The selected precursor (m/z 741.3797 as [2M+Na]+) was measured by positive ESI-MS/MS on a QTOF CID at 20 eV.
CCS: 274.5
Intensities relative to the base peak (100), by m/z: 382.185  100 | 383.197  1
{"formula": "C18H25N5O3"}
